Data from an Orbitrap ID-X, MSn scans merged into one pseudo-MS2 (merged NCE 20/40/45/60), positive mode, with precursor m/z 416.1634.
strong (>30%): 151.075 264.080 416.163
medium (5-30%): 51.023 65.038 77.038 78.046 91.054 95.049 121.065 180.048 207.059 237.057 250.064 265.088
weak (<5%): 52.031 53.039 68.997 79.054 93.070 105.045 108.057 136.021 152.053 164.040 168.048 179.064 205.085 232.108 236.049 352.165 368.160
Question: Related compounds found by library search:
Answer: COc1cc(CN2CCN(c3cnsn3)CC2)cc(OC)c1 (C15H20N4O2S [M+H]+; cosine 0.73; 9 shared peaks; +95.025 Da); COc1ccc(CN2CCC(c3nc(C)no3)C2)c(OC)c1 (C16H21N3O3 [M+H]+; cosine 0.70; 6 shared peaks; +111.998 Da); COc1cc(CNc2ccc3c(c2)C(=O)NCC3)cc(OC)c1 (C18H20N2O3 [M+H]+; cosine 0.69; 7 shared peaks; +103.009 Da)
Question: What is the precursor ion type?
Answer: [M+H]+
Question: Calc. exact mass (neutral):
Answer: 415.1566
Question: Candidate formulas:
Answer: C13H29N5O6S2 (+0.5 ppm), C21H25N3O4S (-1.1 ppm), C13H24ClF2N7O4 (+3.6 ppm); 75 CHNOPSFCl formulas within 5 ppm
Question: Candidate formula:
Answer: C21H25N3O4S
Question: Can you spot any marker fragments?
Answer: 91.054 = benzyl/tropylium; 77.038 = phenyl
Question: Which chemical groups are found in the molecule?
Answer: methoxy, thioether, benzene ring, pyridine, pyrimidine
Question: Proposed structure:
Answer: C(Sc1c(CCC)cnc2c1c(=O)n(C)c(=O)n2C)c1cc(OC)cc(OC)c1
